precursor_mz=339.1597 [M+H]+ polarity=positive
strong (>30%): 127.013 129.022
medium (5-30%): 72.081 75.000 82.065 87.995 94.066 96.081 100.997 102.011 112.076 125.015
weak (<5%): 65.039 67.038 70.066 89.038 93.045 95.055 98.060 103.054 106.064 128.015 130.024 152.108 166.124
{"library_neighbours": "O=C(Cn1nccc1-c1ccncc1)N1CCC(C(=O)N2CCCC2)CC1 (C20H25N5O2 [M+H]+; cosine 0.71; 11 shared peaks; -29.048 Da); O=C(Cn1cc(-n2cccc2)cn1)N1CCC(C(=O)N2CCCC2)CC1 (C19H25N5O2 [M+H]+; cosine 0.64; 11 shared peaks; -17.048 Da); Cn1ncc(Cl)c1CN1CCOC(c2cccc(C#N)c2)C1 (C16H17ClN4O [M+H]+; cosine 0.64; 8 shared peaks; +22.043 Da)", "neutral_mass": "338.1510", "candidate_formulas": "C14H22N6O2S (-0.2 ppm), C12H16F2N10 (-1.0 ppm), C13H26N2O6S (+3.7 ppm), C16H23ClN4O2 (+4.3 ppm); 52 CHNOPSFCl formulas within 10 ppm", "formula": "C16H23ClN4O2", "smiles": "Cc1c(Cl)cnn1CC(=O)N1CCC(C(=O)N2CCCC2)CC1", "instrument": "Bruker timsTOF Pro 2", "collision_energy": "60 eV", "ccs": "271.7"}
